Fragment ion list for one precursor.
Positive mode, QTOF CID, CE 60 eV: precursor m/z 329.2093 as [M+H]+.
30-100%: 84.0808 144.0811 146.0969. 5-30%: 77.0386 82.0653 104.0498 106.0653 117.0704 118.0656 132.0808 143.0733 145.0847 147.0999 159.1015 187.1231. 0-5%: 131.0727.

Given [M+H]+, one obtains M = 329.2093 - 1.0073 = 328.2020 Da.
25 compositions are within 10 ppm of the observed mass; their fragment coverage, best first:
C17H24N6O +2.6 ppm, 96%
C14H25FN6O2 -0.8 ppm, 81%
C15H29N4O2P -2.4 ppm, 81%
C14H28N6OS -7.6 ppm, 75%
C9H26ClFN10 +1.8 ppm, 44%
Looks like C17H24N6O is the answer: fragments fit, +2.6 ppm, RDBE 9.
Peak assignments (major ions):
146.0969 C10H12N+, loss of C7H13N5O
144.0811 C10H10N+, loss of C7H15N5O
118.0656 C8H8N+, loss of C9H17N5O
117.0704 C9H9+, loss of C8H16N6O
106.0653 C7H8N+, loss of C10H17N5O
104.0498 C7H6N+, loss of C10H19N5O
84.0808 C5H10N+, loss of C12H15N5O; tetrahydropyridinium (piperidine type)
82.0653 C5H8N+, loss of C12H17N5O
77.0386 C6H5+, loss of C11H20N6O; phenyl
Candidate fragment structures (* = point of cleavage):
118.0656 *CCN(*)c1ccccc1
106.0653 *CN(*)c1ccccc1
104.0498 *CN(*)c1ccccc1
77.0386 *c1ccccc1
Note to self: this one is CCCn1nnnc1CN(C)C1CCCN(c2ccccc2)C1=O, C17H24N6O.
